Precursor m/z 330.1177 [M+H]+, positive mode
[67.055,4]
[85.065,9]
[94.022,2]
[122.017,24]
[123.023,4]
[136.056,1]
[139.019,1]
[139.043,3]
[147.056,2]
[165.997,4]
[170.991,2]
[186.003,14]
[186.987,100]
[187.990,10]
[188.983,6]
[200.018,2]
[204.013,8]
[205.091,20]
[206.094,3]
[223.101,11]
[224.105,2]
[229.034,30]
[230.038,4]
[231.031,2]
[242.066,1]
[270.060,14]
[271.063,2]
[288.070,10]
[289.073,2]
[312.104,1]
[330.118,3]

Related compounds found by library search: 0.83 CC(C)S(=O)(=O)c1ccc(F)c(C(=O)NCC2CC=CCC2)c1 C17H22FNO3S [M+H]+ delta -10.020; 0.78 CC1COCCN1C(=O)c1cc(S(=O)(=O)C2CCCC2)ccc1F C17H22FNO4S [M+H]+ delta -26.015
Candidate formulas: C16H16FN5S (-1.9 ppm), C15H20FNO4S (+2.2 ppm), C11H13F6N5 (+8.8 ppm), C12H16FN5O5 (-9.5 ppm); 55 CHNOPSFCl formulas within 10 ppm
Anyone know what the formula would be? C15H20FNO4S
What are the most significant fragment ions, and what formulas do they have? 288.070 C12H15FNO4S+; 270.060 C12H13FNO3S+; 229.034 C10H10FO3S+; 204.013 C7H7FNO3S+; 186.987 C7H4FO3S+; 186.003 C7H5FNO2S+; 122.017 C7H3FO+; 85.065 C5H9O+
Which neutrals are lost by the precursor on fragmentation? C3H6 (propene) to 288.070
What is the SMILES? CC(C)S(=O)(=O)c1ccc(F)c(C(=O)NC2CCCOC2)c1
Which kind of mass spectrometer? Bruker timsTOF Pro 2
CE: 40 eV
CCS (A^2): 178.4
